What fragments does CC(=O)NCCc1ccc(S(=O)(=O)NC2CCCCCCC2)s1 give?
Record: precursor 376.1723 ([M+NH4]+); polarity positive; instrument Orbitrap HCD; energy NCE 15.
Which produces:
69.0698=26[C5H9+]  111.1167=92[C8H15+]  168.0478=297[C8H10NOS+]  170.0634=102[C8H12NOS+]  249.0361=1000[C8H13N2O3S2+]  250.0201=29  267.0467=25  359.1453=99[C16H27N2O3S2+]
